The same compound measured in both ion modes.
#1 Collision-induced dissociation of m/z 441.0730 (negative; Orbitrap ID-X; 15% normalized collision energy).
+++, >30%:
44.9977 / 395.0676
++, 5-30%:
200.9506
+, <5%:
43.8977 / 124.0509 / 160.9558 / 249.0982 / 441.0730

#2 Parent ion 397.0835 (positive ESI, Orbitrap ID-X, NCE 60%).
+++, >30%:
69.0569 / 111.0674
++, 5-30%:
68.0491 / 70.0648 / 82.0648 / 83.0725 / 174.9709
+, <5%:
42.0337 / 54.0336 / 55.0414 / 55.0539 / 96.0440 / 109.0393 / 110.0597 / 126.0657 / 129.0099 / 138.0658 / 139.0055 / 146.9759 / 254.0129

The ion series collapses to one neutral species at 396.0748 from 441.0730 as [M+HCOO]-; 396.0762 from 397.0835 as [M+H]+.
Q: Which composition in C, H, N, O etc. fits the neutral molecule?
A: C17H18Cl2N4O3
Q: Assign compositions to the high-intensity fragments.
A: from the [M+H]+ precursor, 174.9709 C7H5Cl2O+; 83.0725 C5H9N+; 70.0648 C4H8N+; 69.0569 C4H7N+; 68.0491 C4H6N+
Q: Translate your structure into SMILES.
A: CC(=O)Nc1cnn(C2CCN(C(=O)COc3ccc(Cl)cc3Cl)C2)c1
